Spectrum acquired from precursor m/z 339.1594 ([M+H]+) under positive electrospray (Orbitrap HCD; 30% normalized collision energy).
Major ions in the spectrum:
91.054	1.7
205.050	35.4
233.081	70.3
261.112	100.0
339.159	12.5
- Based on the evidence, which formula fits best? C21H22O4
- Compound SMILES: CCOc1ccc2c(C)c(Cc3ccccc3)c(=O)oc2c1OCC
